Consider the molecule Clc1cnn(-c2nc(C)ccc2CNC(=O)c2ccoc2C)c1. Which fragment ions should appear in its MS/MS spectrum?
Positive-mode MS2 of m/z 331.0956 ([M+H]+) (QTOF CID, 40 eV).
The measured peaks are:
109.0287 100 C6H5O2+
116.0495 4
132.0687 9 C8H8N2+
143.0608 12 C9H7N2+
145.0765 4
170.0718 33 C10H8N3+
171.0793 26
179.0376 23
205.0400 4
206.0485 57 C10H9ClN3+
Collision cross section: 176.8
